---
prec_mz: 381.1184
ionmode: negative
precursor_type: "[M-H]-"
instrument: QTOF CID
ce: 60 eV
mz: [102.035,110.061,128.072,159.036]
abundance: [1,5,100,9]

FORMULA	C17H17F3N4O3
SMILES	C(=O)(O)C1CCC(NC(=O)Nc2cnn(-c3ccccc3)c2C(F)(F)F)C1
